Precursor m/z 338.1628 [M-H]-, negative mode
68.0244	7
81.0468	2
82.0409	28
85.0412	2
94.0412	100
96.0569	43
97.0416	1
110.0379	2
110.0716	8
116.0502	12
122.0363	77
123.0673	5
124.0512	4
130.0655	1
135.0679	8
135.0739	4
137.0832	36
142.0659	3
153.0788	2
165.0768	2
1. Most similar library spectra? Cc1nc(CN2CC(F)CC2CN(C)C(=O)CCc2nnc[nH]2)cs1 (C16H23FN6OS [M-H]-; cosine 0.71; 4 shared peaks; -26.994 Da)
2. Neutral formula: C18H21N5O2
3. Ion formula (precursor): C18H20N5O2-
4. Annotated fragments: 122.0363 C5H4N3O-; 96.0569 C4H6N3-; 94.0412 C4H4N3-
5. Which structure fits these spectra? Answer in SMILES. Cn1ncnc1C1COCCN1C(=O)CCc1ccc2[nH]ccc2c1
6. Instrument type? Bruker timsTOF Pro 2
7. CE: 60 eV
8. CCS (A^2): 174.2
